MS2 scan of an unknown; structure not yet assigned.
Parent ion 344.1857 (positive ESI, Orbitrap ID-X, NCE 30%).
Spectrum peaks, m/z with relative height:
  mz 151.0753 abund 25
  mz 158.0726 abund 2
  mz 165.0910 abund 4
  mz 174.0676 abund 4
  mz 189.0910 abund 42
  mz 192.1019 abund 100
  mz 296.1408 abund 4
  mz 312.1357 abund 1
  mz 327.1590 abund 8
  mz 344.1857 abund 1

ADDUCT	[M+H]+
NEUTRAL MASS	343.1784
PRECURSOR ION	C20H26NO4+
FRAGMENTS	327.1590 C20H23O4+; 296.1408 C19H20O3+; 192.1019 C11H14NO2+; 189.0910 C12H13O2+; 174.0676 C11H10O2+; 165.0910 C10H13O2+; 151.0753 C9H11O2+
NEUTRAL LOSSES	H3N (ammonia) to 327.1590
FORMULA	C20H25NO4
RDBE	9
CLASS	Organoheterocyclic compounds > Isoquinolines and derivatives > Benzylisoquinolines
GROUPS	methoxy; secondary amine; benzene ring
SMILES	COc1ccc(CC2NCCc3cc(OC)c(OC)cc32)cc1OC
NAME	Tetrahydropapaverine
